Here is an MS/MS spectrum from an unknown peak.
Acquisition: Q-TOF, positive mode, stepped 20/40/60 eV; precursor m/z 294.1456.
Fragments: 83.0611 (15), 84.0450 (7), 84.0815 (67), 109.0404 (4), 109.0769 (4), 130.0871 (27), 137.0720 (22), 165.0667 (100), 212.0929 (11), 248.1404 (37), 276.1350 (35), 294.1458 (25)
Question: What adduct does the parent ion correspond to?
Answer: [M+H]+
Question: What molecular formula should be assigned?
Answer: C14H19N3O4
Question: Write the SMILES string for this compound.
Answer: O=C(O)C1CCCCN1C(=O)CCc1nc(C2CC2)no1
